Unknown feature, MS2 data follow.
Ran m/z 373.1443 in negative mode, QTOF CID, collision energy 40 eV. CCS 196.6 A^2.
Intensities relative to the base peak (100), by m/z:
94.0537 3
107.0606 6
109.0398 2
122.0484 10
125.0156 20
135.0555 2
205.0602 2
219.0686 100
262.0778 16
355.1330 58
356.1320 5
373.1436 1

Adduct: [M-H]-
Neutral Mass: 374.1510
Formula: C19H23ClN4O2
Rdbe: 10
Smiles: Cc1nn(Cc2ccc(Cl)cc2)c(C)c1C(=O)NC1CCC(C(N)=O)C1
